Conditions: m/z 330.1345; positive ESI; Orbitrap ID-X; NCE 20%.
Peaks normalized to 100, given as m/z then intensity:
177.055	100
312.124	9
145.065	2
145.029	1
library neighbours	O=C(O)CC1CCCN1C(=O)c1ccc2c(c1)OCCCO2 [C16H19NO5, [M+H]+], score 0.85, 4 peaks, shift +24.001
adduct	[M+H]+
candidate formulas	C11H19N7O3S (+0.7 ppm), C9H21FN5O5P (+2.4 ppm), C18H19NO5 (+2.7 ppm); 22 CHNOPSFCl formulas within 5 ppm
formula	C18H19NO5
precursor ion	C18H20NO5+
rdbe	10
smiles	N(CC(O)c1ccc(O)cc1)C(=O)C=Cc1ccc(O)c(OC)c1
name	N-trans-Feruloyloctopamine
